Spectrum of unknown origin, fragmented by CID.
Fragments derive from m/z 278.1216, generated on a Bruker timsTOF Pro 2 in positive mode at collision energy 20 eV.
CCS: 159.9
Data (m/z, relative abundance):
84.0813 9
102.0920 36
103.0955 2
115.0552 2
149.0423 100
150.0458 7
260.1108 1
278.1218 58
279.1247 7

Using [M+H]+, the arithmetic 278.1216 - 1.0073 gives 277.1143 Da for M.
10 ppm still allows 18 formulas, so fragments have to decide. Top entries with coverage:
C15H19NO2S +2.4 ppm, 91%
C12H18ClF2N3 -5.1 ppm, 66%
C12H17F2NO4 +6.3 ppm, 91%
C8H16FN7OS +8.0 ppm, 91%
Fragment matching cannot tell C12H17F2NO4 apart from C15H19NO2S; the correct formula is C15H19NO2S (+2.4 ppm, RDBE 7).
What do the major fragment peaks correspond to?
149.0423 C9H9S+, loss of C6H11NO2
102.0920 C5H12NO+, loss of C10H8OS
84.0813 C5H10N+, loss of C10H10O2S
Substructures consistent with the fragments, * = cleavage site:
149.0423 *C1SCCc2ccccc21
102.0920 *N1CCCC1CO
84.0813 *CC1CCCN1*
The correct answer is [1-(3,4-dihydro-1H-2-benzothiopyran-1-carbonyl)pyrrolidin-2-yl]methanol, C15H19NO2S, SMILES O=C(C1SCCc2ccccc21)N1CCCC1CO.
